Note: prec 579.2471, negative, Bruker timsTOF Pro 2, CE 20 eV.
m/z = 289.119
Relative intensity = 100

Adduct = [2M-H]-
Formula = C15H18N2O4
Fragments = 289.119 C15H17N2O4-
